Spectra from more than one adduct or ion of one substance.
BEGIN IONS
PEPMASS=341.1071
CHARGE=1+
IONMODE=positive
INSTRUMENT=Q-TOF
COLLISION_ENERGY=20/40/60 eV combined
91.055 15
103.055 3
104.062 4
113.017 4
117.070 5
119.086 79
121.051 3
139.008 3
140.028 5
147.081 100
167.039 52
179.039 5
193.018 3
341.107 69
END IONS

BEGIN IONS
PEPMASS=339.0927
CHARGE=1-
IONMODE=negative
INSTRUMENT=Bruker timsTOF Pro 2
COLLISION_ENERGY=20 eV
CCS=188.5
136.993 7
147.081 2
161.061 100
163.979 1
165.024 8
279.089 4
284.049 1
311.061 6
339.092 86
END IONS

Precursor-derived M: 340.0998 from 341.1071 as [M+H]+; 340.1000 from 339.0927 as [M-H]-.
{"formula": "C17H16N4O2S", "fragments": "from the [M+H]+ precursor, 167.039 C6H7N4S+, 147.081 C10H11O+, 119.086 C9H11+, 117.070 C9H9+, 91.055 C7H7+", "smiles": "Cc1cc2c(cc1C)C(C(=O)Nc1nc3n(c1C#N)CCS3)CO2", "name": "N-{5-cyano-2H,3H-imidazo[2,1-b][1,3]thiazol-6-yl}-5,6-dimethyl-2,3-dihydro-1-benzofuran-3-carboxamide"}
